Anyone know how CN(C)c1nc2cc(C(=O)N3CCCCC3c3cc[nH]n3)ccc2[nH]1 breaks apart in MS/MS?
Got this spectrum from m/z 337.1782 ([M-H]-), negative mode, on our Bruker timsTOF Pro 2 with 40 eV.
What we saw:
**DOMINANT (above 30% of base peak)** 159.0811, 160.0873, 203.0945, 215.0929, 269.1397, 337.1790
**INTERMEDIATE (5-30%)** 145.0647, 241.1099
Ion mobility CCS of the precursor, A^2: 206.6
